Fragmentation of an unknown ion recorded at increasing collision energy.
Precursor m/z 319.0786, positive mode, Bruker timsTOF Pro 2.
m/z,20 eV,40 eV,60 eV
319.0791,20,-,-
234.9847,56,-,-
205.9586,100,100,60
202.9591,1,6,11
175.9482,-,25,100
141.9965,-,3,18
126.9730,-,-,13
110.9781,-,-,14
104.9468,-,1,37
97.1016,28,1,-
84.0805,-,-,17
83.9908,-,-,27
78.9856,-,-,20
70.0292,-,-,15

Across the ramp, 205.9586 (C5H4NO4S2+) is the base peak at the low end and 175.9482 (C4H2NO3S2+) at the high end.
Anyone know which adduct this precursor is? [M+H]+. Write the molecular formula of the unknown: C12H18N2O4S2. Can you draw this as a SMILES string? CCC1C(C)CCN1S(=O)(=O)c1csnc1C(=O)OC.
